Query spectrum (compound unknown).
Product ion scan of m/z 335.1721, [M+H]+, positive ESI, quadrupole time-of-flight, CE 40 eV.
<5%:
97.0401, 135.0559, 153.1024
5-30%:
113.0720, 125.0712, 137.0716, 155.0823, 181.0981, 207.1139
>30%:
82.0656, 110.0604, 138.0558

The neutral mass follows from [M+H]+ as 335.1721 - 1.0073 = 334.1648 Da.
Accurate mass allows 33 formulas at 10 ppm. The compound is C16H22N4O4 (+2.1 ppm, 8 rings plus double bonds).
Fragment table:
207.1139 C11H15N2O2+, loss of C5H8N2O2
181.0981 C9H13N2O2+, loss of C7H10N2O2
155.0823 C7H11N2O2+, loss of C9H12N2O2
138.0558 C7H8NO2+, loss of C9H15N3O2
137.0716 C7H9N2O+, loss of C9H14N2O3
125.0712 C6H9N2O+, loss of C10H14N2O3
113.0720 C5H9N2O+, loss of C11H14N2O3
110.0604 C6H8NO+, loss of C10H15N3O3
82.0656 C5H8N+, loss of C11H15N3O4
Parts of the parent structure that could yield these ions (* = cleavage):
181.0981 *C1COCC1Oc1cnn(CC)c1
155.0823 *NC(=O)c1oc(CC)nc1C
138.0558 *C(=O)c1oc(CC)nc1C
137.0716 *CC(*)Oc1cnn(CC)c1
The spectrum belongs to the C16H22N4O4 compound CCc1nc(C)c(C(=O)NC2COCC2Oc2cnn(CC)c2)o1.
